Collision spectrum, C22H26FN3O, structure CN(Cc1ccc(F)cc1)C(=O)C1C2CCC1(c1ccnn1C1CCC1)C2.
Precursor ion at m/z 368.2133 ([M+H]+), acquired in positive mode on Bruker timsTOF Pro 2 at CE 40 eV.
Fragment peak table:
133.0766 : 100
109.0450 : 94
175.0874 : 54
187.1236 : 36
147.0923 : 26
229.1345 : 13
145.0764 : 12
159.0927 : 11
201.1397 : 9
241.1148 : 9
368.2149 : 6
131.0608 : 6
187.0878 : 5
185.1081 : 5
140.0873 : 4
81.0449 : 3
283.1253 : 3
132.0683 : 3
119.0606 : 3
157.0760 : 3
Collision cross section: 190.1
